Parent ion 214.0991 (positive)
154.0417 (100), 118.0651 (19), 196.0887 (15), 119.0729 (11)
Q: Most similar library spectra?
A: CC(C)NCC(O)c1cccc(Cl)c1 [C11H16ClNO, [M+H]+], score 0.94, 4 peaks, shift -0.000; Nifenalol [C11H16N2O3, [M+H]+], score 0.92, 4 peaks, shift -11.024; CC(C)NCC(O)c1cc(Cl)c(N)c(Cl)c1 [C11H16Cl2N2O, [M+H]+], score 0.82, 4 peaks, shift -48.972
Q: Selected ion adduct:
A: [M+H]+
Q: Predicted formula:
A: C11H16ClNO
Q: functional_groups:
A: alcohol; secondary amine; benzene ring; aryl chloride
Q: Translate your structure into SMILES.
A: CC(C)NCC(O)c1ccccc1Cl
Q: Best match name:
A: Clorprenaline
Q: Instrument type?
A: Orbitrap ID-X
Q: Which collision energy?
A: 30% (normalized)
